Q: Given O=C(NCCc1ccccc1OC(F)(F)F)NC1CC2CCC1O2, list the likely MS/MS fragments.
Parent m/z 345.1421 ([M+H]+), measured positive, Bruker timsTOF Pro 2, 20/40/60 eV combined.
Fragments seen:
72.0449:24 77.0391:88 79.0547:193 96.0812:89 97.0653:160 103.0548:50 114.0919:999 189.0528:41 345.1430:127
Ion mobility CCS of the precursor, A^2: 171.6
